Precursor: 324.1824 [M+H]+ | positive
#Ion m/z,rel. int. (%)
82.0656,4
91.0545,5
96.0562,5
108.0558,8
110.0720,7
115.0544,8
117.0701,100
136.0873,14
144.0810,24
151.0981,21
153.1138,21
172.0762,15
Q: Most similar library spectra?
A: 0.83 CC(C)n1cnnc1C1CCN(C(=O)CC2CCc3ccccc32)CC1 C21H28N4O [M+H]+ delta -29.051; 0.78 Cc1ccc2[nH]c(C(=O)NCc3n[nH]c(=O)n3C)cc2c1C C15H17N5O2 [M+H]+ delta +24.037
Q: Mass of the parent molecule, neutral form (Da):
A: 323.1746
Q: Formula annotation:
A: C18H21N5O
Q: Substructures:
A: amide, benzene ring, indole, piperidine
Q: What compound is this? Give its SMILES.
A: Cc1ccc2[nH]c(C(=O)N3CCC(c4nnc[nH]4)CC3)cc2c1C
Q: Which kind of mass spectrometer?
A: Bruker timsTOF Pro 2
Q: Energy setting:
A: 60 eV
Q: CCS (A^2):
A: 183.2
